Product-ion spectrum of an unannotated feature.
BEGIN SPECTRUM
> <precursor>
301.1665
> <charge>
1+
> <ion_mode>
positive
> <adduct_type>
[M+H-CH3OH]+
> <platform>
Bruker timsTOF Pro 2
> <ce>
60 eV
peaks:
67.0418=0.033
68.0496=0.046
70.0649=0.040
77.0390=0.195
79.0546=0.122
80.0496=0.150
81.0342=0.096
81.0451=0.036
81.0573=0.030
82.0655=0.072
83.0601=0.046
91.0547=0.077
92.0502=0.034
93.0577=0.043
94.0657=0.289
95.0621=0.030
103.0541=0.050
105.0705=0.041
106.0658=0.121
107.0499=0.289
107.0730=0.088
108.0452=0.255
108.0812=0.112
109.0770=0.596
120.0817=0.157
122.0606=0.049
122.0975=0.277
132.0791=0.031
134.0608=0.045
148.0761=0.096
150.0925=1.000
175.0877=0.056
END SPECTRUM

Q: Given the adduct [M+H-CH3OH]+, what is the neutral mass? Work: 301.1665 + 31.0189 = 332.1854 Da.
With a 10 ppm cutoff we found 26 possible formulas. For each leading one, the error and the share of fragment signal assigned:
C14H25FN4O4 -1.6 ppm, 99%
C17H24N4O3 +1.8 ppm, 99%
C15H29N2O4P -3.2 ppm, 99%
C11H25N8O2P +4.9 ppm, 99%
C10H21FN10O2 +6.4 ppm, 99%
Parsimony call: C17H24N4O3 (+1.8 ppm, RDBE 8) beats C14H25FN4O4, which covers the fragments equally but needs more heteroatom kinds.
Observed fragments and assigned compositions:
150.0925 C9H12NO+, loss of C7H9N3O
122.0975 C8H12N+, loss of C8H9N3O2
109.0770 C6H9N2+, loss of C10H12N2O2
108.0452 C6H6NO+, loss of C10H15N3O
107.0499 C7H7O+, loss of C9H14N4O
94.0657 C6H8N+, loss of C10H13N3O2
77.0390 C6H5+, loss of C10H16N4O2
Substructure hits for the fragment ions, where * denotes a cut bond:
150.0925 *Cc1ccc(C2CCCN2*)o1
109.0770 *CCc1ccnn1C
So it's COCc1ccc(C2CCCN2C(=O)NCCc2ccnn2C)o1, which fits C17H24N4O3.
